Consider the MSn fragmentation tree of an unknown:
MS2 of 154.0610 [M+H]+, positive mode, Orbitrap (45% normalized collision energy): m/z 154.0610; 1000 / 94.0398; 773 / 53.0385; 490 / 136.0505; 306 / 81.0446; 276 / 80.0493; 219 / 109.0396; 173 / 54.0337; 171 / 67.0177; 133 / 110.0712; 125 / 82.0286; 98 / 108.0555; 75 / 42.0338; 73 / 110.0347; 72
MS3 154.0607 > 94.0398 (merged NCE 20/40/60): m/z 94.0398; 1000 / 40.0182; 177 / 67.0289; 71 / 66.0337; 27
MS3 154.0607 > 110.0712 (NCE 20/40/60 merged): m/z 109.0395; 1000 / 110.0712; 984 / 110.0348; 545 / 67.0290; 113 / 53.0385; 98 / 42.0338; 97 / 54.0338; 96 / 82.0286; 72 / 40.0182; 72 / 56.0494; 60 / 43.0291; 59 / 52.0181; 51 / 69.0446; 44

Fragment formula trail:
C6H8N3O2+ -(C2H4O2)-> C4H4N3+
C6H8N3O2+ -(CO2)-> C5H8N3+
1. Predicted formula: C6H7N3O2
2. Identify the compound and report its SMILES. C1Cn2ncc(C(=O)O)c2N1
